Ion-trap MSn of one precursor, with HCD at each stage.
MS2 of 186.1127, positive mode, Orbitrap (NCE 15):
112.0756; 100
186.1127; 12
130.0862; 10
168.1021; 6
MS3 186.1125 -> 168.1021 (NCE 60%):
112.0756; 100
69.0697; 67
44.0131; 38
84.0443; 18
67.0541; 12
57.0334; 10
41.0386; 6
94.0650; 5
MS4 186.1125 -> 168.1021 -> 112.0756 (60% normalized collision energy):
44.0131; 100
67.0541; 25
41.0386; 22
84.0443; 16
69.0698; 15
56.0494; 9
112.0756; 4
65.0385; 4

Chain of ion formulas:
C9H16NO3+ -(H2O)-> C9H14NO2+ -(C3H4O)-> C6H10NO+
adduct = [M+H]+
formula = C9H15NO3
smiles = CCC(=O)NC1CCC(C(=O)O)C1
